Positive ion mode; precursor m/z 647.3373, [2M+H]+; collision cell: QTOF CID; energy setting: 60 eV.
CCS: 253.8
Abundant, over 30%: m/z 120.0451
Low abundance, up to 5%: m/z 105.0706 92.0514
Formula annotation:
C19H21N3O2
Note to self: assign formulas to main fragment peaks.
120.0451 C7H6NO+, 105.0706 C8H9+
Number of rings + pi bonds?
11
Putative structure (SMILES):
c1cc(CC(=O)NC2CCN(Cc3ccc(C)cc3)C2=O)ccn1
